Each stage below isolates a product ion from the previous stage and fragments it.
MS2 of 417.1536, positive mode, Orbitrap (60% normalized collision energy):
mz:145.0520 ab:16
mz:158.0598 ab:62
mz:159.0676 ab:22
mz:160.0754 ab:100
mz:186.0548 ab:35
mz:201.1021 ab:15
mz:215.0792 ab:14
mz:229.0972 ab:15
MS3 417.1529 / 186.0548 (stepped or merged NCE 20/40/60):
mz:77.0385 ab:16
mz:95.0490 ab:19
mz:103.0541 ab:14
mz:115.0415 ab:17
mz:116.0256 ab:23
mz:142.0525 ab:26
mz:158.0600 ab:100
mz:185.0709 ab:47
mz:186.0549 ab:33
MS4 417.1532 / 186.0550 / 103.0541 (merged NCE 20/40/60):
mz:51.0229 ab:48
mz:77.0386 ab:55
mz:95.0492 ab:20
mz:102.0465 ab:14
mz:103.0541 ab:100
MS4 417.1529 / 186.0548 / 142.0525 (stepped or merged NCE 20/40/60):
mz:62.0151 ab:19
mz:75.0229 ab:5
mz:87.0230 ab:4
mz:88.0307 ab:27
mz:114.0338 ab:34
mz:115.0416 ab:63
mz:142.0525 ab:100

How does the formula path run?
C21H20F3N4O2+, minus C10H12F3N3 gives C11H8NO2+
adduct	[M+H]+
formula	C21H19F3N4O2
smiles	FC(F)(F)c1ccc(N2CCN(C(=O)c3ccnc4ccc(OC)cc34)CC2)nc1
